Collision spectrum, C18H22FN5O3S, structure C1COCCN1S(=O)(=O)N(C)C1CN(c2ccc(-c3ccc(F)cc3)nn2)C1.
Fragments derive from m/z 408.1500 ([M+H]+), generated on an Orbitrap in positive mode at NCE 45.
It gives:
small (below 5%): m/z 70.065	157.133	133.045	56.049	84.044
medium (5-30%): m/z 215.085	408.150	57.057	257.120
large (above 30% of base peak): m/z 202.077	214.077	228.093	100.075
